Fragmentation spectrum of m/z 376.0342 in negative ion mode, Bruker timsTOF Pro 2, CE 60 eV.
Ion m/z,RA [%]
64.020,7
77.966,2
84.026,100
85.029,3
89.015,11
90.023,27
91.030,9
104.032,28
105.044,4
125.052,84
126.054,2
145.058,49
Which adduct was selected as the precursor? [M-H]-
Formula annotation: C14H14ClF2N3O3S
Give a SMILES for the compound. Cc1nn(C)c(S(=O)(=O)NC2COc3cccc(Cl)c32)c1C(F)F
